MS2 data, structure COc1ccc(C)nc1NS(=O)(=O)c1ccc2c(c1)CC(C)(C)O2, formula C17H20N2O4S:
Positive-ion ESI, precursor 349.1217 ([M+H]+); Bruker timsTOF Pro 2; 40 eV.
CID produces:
above 30% of base peak:
93.058 [C6H7N+] 137.071 [C7H9N2O+] 138.079 [C7H10N2O+]
5-30%:
91.055 [C7H7+] 108.069 [C6H8N2+] 109.076 [C6H9N2+] 119.086 [C9H11+] 120.045 [C7H6NO+] 121.053 [C7H7NO+] 123.056 [C6H7N2O+] 147.081 [C10H11O+] 163.076 211.042 [C10H11O3S+] 283.145
below 5%:
92.050 [C6H6N+] 95.061 [C5H7N2+] 96.045 107.057 175.087 268.121
CCS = 185.8
